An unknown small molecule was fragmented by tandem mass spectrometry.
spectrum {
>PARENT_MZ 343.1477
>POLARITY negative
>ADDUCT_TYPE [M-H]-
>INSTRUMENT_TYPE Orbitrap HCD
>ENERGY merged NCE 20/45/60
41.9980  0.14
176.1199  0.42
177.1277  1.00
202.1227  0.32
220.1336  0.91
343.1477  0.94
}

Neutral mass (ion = [M-H]-): 343.1477 + 1.0073 = 344.1550 Da.
Of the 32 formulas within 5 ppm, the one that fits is C19H24N2O2S (-2.5 ppm, RDBE 9).
Sub-formulas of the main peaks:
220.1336 C13H18NO2-, loss of C6H5NS
202.1227 C13H16NO-, loss of C6H7NOS
177.1277 C12H17O-, loss of C7H6N2OS
176.1199 C12H16O-, loss of C7H7N2OS
41.9980 CNO-, loss of C18H23NOS; cyanate
The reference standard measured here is 2-hydroxy-3,5-diisopropyl-N'-[(3-methyl-2-thienyl)methylene]benzohydrazide, C19H24N2O2S, Cc1ccsc1C=NNC(=O)c1cc(C(C)C)cc(C(C)C)c1O.
